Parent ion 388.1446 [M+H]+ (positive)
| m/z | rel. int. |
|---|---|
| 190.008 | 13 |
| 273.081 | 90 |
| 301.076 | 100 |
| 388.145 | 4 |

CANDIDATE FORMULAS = C18H21N5O3S (+2.1 ppm), C16H23F2N5S2 (+2.7 ppm), C12H21ClF3N7O2 (-6.2 ppm), C14H24ClF6NO2 (-6.9 ppm), C8H22ClF4N9S (+7.7 ppm); 111 CHNOPSFCl formulas within 10 ppm
FORMULA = C18H21N5O3S
SMILES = O=C(C1CCCCN1C(=O)c1cnc(-c2ncccn2)s1)N1CCOCC1
INSTRUMENT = Bruker timsTOF Pro 2
COLLISION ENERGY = 20 eV
CCS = 194.6
